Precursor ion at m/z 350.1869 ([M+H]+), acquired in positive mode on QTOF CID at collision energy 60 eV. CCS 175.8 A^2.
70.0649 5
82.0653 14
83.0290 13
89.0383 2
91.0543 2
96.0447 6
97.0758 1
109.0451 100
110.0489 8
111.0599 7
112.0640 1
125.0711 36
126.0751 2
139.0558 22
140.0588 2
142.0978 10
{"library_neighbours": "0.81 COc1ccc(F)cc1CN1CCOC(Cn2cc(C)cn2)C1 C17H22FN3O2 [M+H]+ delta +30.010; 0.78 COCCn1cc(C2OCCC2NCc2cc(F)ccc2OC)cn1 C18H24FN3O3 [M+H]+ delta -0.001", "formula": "C18H24FN3O3", "precursor_ion": "C18H25FN3O3+", "fragments": "142.0978 C6H12N3O+, 139.0558 C8H8FO+, 125.0711 C6H9N2O+, 111.0599 C7H8F+, 109.0451 C7H6F+, 96.0447 C5H6NO+, 83.0290 C5H4F+, 82.0653 C5H8N+", "diagnostic_ions": "109.0451 = fluorobenzyl; 91.0543 = benzyl/tropylium", "groups": "amide, methoxy, urea, benzene ring, piperidine, aryl fluoride", "smiles": "COc1ccc(F)cc1CC(=O)N1CCC2C(C1)NC(=O)N2C(C)C"}
